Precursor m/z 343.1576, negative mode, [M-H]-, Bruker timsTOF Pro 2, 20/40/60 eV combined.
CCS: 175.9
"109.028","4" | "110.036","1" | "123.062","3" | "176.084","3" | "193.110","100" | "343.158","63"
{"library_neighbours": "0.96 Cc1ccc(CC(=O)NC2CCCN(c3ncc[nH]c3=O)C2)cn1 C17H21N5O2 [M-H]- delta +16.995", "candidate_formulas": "C18H21FN4O2 (+0.1 ppm), C11H26FN4O5P (+6.9 ppm), C20H24O5 (+7.3 ppm), C13H27F2N2O4P (-8.1 ppm); 51 CHNOPSFCl formulas within 10 ppm", "formula": "C18H21FN4O2", "fragments": "193.110 C9H13N4O-, 123.062 C8H8F-", "smiles": "Cc1ccc(F)c(CC(=O)NC2CCCN(c3ncc[nH]c3=O)C2)c1"}
